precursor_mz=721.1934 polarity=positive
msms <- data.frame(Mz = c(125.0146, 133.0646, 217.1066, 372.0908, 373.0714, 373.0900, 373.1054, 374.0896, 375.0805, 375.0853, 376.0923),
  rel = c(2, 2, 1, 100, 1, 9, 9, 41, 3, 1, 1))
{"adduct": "[2M+Na]+", "formula": "C17H20ClN3OS", "fragments": "372.0908 C17H20ClN3NaOS+", "smiles": "NCc1nc(C(=O)N(Cc2ccccc2Cl)C2CCCC2)cs1", "instrument": "Bruker timsTOF Pro 2", "collision_energy": "60 eV", "ccs": "263.4"}
